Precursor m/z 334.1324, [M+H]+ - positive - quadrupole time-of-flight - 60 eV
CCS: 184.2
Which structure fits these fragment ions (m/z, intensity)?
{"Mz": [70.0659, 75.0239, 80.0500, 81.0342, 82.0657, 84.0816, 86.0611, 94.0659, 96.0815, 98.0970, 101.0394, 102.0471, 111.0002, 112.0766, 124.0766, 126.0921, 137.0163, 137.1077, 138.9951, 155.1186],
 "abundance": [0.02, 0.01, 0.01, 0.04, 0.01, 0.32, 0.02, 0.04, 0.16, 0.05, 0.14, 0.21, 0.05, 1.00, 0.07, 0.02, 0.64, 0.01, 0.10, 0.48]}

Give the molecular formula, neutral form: C17H20ClN3O2. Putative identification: 1-{[5-(3-chlorophenyl)-1,3-oxazol-2-yl]methyl}-N-methylpiperidine-3-carboxamide. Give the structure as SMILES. CNC(=O)C1CCCN(Cc2ncc(-c3cccc(Cl)c3)o2)C1.
